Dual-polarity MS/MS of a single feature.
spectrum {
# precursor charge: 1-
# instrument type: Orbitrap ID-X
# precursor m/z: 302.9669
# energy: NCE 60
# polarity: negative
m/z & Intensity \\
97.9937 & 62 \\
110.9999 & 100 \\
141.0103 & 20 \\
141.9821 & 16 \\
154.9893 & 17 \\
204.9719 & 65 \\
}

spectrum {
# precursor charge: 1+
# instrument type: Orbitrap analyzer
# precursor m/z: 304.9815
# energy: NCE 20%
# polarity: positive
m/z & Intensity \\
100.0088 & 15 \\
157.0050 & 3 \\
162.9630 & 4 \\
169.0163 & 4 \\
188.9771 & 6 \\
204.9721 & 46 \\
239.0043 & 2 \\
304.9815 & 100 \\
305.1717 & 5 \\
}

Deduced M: 303.9742 from 302.9669 as [M-H]-; 303.9742 from 304.9815 as [M+H]+.
1. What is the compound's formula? C10H9ClN2O3S2
2. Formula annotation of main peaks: from the [M+H]+ precursor, 204.9721 C7H6ClO3S+; 188.9771 C7H6ClO2S+; 162.9630 C3H3N2O2S2+; 100.0088 C3H4N2S+
3. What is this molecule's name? 4-chloro-3-methoxy-N-(1,3-thiazol-2-yl)benzenesulfonamide
4. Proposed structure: COc1cc(S(=O)(=O)Nc2nccs2)ccc1Cl
